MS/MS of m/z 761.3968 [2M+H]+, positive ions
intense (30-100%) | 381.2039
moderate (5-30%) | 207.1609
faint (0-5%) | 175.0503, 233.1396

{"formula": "C20H24N6O2", "rdbe": "12", "smiles": "COc1cccc2c(C(=O)N3CCC(c4nnc5n4CCCC5)CC3)n[nH]c12", "instrument": "Bruker timsTOF Pro 2", "collision_energy": "stepped 20/40/60 eV", "ccs": "265.5"}
